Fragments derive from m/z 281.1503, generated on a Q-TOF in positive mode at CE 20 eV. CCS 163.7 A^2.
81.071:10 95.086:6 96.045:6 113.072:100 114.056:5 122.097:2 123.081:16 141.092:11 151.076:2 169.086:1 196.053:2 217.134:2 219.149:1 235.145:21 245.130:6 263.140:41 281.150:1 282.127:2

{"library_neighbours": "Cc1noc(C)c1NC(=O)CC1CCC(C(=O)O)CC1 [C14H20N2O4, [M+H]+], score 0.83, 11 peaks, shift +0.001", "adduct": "[M+H]+", "neutral_mass": "280.1423", "candidate_formulas": "C14H26ClFS (+0.9 ppm), C14H20N2O4 (+2.6 ppm), C8H21N6O3P (+6.2 ppm), C15H21FN2S (+7.4 ppm), C14H21ClN4 (-8.7 ppm); 19 CHNOPSFCl formulas within 10 ppm", "formula": "C14H20N2O4", "neutral_losses": "H2O (water) to 263.140, CH2O2 (formic acid (or H2O + CO)) to 235.145", "smiles": "Cc1conc1CNC(=O)CC1CCC(C(=O)O)CC1"}
